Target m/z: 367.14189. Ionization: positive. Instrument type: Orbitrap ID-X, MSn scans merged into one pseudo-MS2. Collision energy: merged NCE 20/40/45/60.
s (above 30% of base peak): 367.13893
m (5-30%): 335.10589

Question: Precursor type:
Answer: [M+Na]+
Question: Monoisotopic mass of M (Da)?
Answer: 344.1525
Question: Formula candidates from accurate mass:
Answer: C22H20N2O2 (+0.6 ppm), C11H25FN4O5S (-0.9 ppm), C14H30ClO5P (+2.1 ppm), C13H29ClN2O4S (-2.9 ppm); 32 CHNOPSFCl formulas within 5 ppm
Question: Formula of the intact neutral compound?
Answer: C22H20N2O2
Question: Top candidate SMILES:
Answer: Cc1ccccc1C(=O)Nc1cccc(NC(=O)Cc2ccccc2)c1
Question: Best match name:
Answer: 2-methyl-N-{3-[(phenylacetyl)amino]phenyl}benzamide
